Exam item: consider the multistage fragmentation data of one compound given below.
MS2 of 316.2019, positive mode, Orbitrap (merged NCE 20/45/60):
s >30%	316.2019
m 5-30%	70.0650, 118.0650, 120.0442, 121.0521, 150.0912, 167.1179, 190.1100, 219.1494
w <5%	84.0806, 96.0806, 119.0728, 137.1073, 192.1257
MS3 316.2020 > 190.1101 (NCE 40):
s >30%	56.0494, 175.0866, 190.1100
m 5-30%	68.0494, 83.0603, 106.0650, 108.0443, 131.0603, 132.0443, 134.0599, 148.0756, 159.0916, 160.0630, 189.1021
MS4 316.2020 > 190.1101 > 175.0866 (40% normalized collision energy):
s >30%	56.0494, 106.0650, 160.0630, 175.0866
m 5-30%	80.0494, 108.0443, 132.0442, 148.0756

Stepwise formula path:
C18H26N3O2+ -(C7H12NO)-> C11H14N2O+ -(CH3)-> C10H11N2O+
{"adduct": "[M+H]+", "formula": "C18H25N3O2", "smiles": "COc1ccccc1N1CCN(C2CCN(C3CC3)C2=O)CC1", "name": "1-cyclopropyl-3-[4-(2-methoxyphenyl)piperazin-1-yl]pyrrolidin-2-one"}
